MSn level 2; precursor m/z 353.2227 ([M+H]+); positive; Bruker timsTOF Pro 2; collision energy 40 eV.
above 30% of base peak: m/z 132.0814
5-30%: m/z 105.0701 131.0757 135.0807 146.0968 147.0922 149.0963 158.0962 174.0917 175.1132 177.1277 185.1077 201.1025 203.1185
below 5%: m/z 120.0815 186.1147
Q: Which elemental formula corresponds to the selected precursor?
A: C22H29N2O2+
Q: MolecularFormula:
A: C22H28N2O2
Q: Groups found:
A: amide; secondary amine; benzene ring
Q: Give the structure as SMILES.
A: Cc1ccc(C(C)C)c(OC(C)C(=O)Nc2cccc3c2CNCC3)c1
